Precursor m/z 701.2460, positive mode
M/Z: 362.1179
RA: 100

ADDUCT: [2M+Na]+
FORMULA: C17H19F2NO4
INSTRUMENT: Bruker timsTOF Pro 2
COLLISION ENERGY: 20 eV
CCS: 246.1
